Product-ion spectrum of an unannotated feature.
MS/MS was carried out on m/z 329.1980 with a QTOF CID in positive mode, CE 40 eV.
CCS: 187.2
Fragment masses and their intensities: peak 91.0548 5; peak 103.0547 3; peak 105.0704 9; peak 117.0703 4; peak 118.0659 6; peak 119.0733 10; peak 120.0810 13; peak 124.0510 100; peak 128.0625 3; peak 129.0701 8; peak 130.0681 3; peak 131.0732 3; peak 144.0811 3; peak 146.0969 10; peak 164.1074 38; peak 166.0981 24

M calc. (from [M+H]+): 329.1980 - 1.0073 = 328.1907 Da
30 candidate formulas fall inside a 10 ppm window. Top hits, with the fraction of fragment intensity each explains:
C15H25FN4O3 -1.1 ppm, 94%
C18H24N4O2 +2.4 ppm, 99%
C13H25ClN8 +5.0 ppm, 93%
C11H21FN10O +7.1 ppm, 99%
C15H28N4O2S -7.8 ppm, 93%
Equal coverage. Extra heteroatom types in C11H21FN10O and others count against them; C18H24N4O2 stands (+2.4 ppm, RDBE 9).
Consistent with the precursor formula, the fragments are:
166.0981 C8H12N3O+, loss of C10H13NO
164.1074 C10H14NO+, loss of C8H11N3O
146.0969 C10H12N+, loss of C8H13N3O2
129.0701 C10H9+, loss of C8H16N4O2
124.0510 C5H6N3O+, loss of C13H19NO
120.0810 C8H10N+, loss of C10H15N3O2
119.0733 C8H9N+, loss of C10H16N3O2
118.0659 C8H8N+, loss of C10H17N3O2
105.0704 C8H9+, loss of C10H16N4O2
The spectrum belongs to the C18H24N4O2 compound Cc1cc(NC(=O)N2CCOC(c3ccccc3)C2)nn1C(C)C.
Note: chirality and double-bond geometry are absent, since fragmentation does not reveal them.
